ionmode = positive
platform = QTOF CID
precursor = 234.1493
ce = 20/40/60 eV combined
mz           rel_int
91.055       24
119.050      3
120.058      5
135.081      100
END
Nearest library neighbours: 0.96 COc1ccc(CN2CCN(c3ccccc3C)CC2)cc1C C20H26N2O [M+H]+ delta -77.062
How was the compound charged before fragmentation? [M+H-NH3]+
Which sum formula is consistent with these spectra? C14H22N2O2
Propose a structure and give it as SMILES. c1(C)cc(CN(C)C(=O)CCCN)ccc1OC
